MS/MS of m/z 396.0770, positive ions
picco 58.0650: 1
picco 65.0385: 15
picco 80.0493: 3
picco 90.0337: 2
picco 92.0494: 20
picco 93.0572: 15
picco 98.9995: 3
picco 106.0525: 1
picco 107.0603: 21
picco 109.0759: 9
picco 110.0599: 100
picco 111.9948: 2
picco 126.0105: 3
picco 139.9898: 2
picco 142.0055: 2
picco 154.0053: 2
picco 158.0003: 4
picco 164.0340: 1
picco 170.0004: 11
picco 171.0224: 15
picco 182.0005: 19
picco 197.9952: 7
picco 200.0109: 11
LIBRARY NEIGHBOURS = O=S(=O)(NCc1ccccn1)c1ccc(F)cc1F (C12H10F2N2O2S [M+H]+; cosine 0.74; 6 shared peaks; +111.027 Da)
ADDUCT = [M+H]+
CANDIDATE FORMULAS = C9H12F6N7O2P (+0.7 ppm), C17H18ClN3O4S (-2.4 ppm), C12H14N9O3PS (+4.9 ppm); 93 CHNOPSFCl formulas within 5 ppm
FORMULA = C17H18ClN3O4S
FRAGMENTS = 182.0005 C8H5ClNO2+, 171.0224 C6H7N2O2S+, 107.0603 C6H7N2+, 93.0572 C6H7N+, 92.0494 C6H6N+
GROUPS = lactam, sulfonamide, benzene ring, pyridine, aryl chloride
SMILES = CC(C)N(Cc1ccccn1)S(=O)(=O)c1cc2c(cc1Cl)NC(=O)CO2
INSTRUMENT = Orbitrap ID-X
COLLISION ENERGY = NCE 60%
